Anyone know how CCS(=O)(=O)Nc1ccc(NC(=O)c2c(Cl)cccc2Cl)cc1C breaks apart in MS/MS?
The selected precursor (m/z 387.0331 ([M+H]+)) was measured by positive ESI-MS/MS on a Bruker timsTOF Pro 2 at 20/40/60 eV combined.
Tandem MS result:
108.984 3%,
121.076 5%,
144.961 14%,
172.956 100%,
293.024 23%,
387.033 14%
